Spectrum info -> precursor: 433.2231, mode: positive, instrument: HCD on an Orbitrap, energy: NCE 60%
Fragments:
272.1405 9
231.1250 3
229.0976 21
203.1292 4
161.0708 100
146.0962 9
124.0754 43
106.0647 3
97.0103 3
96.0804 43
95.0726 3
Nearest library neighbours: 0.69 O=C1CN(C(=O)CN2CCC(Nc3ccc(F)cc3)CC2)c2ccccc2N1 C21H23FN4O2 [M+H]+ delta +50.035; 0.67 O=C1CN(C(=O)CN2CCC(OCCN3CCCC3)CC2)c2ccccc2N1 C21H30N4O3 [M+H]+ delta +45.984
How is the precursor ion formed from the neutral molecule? [M+H]+
Empirical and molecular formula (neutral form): C25H28N4O3
Write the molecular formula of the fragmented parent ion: C25H29N4O3+
What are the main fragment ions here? 229.0976 C13H13N2O2+, 161.0708 C9H9N2O+, 146.0962 C10H12N+, 124.0754 C7H10NO+, 96.0804 C6H10N+
Degree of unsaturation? 14
Functional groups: amide; methoxy; tertiary amine; benzene ring; piperidine
Structure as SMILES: COc1ccc(-c2noc(C3CCN(CC(=O)Nc4ccc5c(c4)CCC5)CC3)n2)cc1
